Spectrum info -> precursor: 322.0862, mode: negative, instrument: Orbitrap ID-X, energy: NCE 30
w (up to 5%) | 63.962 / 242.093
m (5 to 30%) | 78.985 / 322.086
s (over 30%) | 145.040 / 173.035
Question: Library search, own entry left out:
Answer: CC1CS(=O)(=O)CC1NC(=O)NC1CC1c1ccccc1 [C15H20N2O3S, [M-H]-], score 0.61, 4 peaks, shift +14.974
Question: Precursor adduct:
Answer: [M-H]-
Question: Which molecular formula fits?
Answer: C14H17N3O4S
Question: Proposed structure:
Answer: CS(=O)(=O)C1CCN(C(=O)Cn2c(=O)[nH]c3ccccc32)C1
